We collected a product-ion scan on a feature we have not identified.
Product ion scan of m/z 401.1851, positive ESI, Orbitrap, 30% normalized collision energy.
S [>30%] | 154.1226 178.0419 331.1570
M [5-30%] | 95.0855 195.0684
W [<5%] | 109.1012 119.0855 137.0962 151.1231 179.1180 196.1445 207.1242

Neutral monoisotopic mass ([M+H]+): 401.1851 - 1.0073 = 400.1778 Da
Taking C20H25ClN6O from the 55 candidates at 5 ppm (0.0 ppm error, RDBE 11).
Product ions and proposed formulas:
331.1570 C19H24ClN2O+, loss of CH2N4
195.0684 C10H12ClN2+, loss of C10H14N4O
178.0419 C10H9ClN+, loss of C10H17N5O
154.1226 C9H16NO+, loss of C11H10ClN5
137.0962 C9H13O+, loss of C11H13ClN6
109.1012 C8H13+, loss of C12H13ClN6O
95.0855 C7H11+, loss of C13H15ClN6O
Fragment-to-structure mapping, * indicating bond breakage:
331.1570 *CC1(CC(=O)NCCc2c[nH]c3ccc(Cl)cc23)CCCCC1
195.0684 *NCCc1c[nH]c2ccc(Cl)cc12
178.0419 *CCc1c[nH]c2ccc(Cl)cc12
137.0962 *CC1(CC(*)=O)CCCCC1
Is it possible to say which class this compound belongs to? Indoles and derivatives / Indoles
We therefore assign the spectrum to O=C(CC1(Cn2cnnn2)CCCCC1)NCCc1c[nH]c2ccc(Cl)cc12, a compound of formula C20H25ClN6O.
